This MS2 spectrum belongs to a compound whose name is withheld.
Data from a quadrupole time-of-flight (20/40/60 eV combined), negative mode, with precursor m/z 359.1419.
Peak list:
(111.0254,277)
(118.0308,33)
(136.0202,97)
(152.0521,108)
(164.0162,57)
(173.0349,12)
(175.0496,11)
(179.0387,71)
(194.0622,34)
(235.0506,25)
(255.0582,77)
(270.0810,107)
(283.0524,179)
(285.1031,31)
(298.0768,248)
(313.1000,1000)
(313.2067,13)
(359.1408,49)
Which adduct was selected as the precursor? [M-H]-
Calculate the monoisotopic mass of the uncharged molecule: 360.1485
Identify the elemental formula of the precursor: C19H20FN2O4-
Which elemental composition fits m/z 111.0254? C6H4FO-
Which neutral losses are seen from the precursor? C2H6O (ethanol) to 313.1000
Candidate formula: C19H21FN2O4
Output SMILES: CCOC(=O)Nc1cccc(C(=O)N(C)Cc2ccc(OC)c(F)c2)c1
